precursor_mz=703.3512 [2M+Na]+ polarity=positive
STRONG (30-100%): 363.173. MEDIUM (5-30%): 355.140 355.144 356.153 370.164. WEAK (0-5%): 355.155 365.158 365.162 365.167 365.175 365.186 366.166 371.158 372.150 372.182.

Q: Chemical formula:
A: C17H28N2O3S
Q: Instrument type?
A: Bruker timsTOF Pro 2
Q: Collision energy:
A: 20 eV
Q: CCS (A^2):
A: 259.4
